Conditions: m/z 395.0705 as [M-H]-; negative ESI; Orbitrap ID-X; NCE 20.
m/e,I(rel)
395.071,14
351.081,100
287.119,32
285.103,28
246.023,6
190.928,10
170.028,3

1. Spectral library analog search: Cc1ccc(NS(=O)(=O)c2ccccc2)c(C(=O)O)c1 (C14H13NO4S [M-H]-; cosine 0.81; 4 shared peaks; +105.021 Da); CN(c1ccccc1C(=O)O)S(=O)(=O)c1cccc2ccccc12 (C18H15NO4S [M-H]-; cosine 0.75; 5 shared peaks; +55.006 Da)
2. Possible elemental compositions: C20H16N2O5S (-0.5 ppm), C16H20F3O4PS (+1.5 ppm), C11H25ClN2O7S2 (-3.5 ppm), C21H17O6P (+3.8 ppm); 113 CHNOPSFCl formulas within 5 ppm
3. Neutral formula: C20H16N2O5S
4. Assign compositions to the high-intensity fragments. 351.081 C19H15N2O3S-; 246.023 C12H8NO3S-
5. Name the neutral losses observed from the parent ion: CO2 (carbon dioxide) to 351.081
6. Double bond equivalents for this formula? 14
7. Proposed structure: CN1C(=O)c2cccc3c(S(=O)(=O)N(C)c4ccccc4C(=O)O)ccc1c23
